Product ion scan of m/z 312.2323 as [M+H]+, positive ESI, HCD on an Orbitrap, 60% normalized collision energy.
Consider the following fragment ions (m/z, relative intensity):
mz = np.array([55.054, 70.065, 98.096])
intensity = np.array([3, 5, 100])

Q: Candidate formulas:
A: C21H29NO (+0.4 ppm), C13H31ClFN5 (-0.6 ppm), C11H27F2N7O (+1.6 ppm), C18H30FNO2 (-3.3 ppm), C16H29F4N (+4.5 ppm)
Q: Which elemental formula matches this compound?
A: C21H29NO
Q: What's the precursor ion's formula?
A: C21H30NO+
Q: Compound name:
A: biperiden
Q: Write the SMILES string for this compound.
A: OC(CCN1CCCCC1)(c1ccccc1)C1CC2C=CC1C2
